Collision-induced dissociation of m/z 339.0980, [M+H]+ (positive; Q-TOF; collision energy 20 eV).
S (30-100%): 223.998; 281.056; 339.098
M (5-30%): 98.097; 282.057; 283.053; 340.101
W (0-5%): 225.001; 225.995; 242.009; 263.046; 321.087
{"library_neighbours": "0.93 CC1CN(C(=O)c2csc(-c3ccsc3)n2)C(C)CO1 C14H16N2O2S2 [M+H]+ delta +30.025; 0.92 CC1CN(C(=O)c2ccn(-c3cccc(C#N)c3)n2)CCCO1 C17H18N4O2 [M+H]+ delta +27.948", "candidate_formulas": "C16H16F2N2O2S (+2.0 ppm), C13H20ClF5S (+3.8 ppm), C9H19ClF3N4O2P (+6.2 ppm), C13H12F2N6O3 (-9.4 ppm); 98 CHNOPSFCl formulas within 10 ppm", "formula": "C16H16F2N2O2S", "fragments": "321.087 C16H15F2N2OS+, 283.053 C15H11N2O2S+, 281.056 C13H11F2N2OS+, 223.998 C10H4F2NOS+, 98.097 C6H12N+", "name": "4-[2-(2,6-difluorophenyl)-1,3-thiazole-4-carbonyl]-2,6-dimethylmorpholine", "smiles": "CC1CN(C(=O)c2csc(-c3c(F)cccc3F)n2)CC(C)O1"}
